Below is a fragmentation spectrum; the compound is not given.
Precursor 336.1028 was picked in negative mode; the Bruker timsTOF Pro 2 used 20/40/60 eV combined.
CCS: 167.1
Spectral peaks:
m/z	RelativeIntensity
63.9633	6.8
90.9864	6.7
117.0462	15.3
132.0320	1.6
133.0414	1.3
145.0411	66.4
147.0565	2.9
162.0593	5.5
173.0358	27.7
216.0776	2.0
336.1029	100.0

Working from [M-H]-: M = 336.1028 + 1.0073 = 337.1101 Da.
My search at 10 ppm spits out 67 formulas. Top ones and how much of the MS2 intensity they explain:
C15H19N3O4S +1.3 ppm, 100%
C12H23ClF3NO2S +3.2 ppm, 100%
C13H24NO5PS -3.6 ppm, 100%
C14H24ClNO4S -4.1 ppm, 100%
Fragment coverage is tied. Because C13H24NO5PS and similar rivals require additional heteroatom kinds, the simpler C15H19N3O4S is chosen (+1.3 ppm; RDBE 8).
Formulas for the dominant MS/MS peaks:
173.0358 C9H5N2O2-, loss of C6H13NO2S
145.0411 C8H5N2O-, loss of C7H13NO3S
117.0462 C7H5N2-, loss of C8H13NO4S
90.9864 C2H3O2S-, loss of C13H15N3O2
63.9633 O2S-, loss of C15H18N3O2
What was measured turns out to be CC1CCN(C(=O)Cn2c(=O)[nH]c3ccccc32)CCS1(=O)=O, i.e. C15H19N3O4S.
